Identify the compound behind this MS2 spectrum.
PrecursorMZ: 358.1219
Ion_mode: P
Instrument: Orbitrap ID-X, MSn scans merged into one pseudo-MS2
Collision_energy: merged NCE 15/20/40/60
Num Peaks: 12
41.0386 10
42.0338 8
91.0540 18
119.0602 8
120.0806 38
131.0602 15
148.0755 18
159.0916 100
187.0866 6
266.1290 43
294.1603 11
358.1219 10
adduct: [M+H]+
formula: C18H19N3O3S
smiles: CN(C(=O)CN1c2ccccc2N(C2CC2)S1(=O)=O)c1ccccc1
